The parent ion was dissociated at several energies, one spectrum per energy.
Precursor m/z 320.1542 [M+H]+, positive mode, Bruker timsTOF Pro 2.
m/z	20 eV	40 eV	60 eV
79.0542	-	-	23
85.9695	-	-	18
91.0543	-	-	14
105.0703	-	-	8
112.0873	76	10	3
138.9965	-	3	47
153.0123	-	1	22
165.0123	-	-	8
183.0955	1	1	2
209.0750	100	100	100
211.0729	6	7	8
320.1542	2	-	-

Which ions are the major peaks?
209.0750 C10H13N2OS+; 153.0123 C6H5N2OS+; 138.9965 C5H3N2OS+; 112.0873 C5H10N3+
Determine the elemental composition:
C15H21N5OS
In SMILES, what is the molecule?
O=C(NCCn1cccn1)Nc1nc2c(s1)CCCCCC2
